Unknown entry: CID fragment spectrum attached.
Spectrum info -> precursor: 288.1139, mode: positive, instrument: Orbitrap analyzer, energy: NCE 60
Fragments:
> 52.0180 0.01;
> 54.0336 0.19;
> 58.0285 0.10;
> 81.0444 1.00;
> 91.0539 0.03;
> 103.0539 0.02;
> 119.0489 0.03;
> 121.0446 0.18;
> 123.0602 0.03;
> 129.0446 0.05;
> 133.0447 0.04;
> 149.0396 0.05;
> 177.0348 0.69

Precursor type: [M+H]+. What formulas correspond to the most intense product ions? 177.0348 C10H6FO2+, 149.0396 C9H6FO+, 133.0447 C9H6F+, 121.0446 C8H6F+, 81.0444 C4H5N2+, 58.0285 C2H4NO+, 54.0336 C3H4N+. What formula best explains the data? C15H14FN3O2. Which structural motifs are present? amide; benzene ring; furan; pyrazole; aryl fluoride. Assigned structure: Cc1c(C(=O)N(C)Cc2cn[nH]c2)oc2ccc(F)cc12.
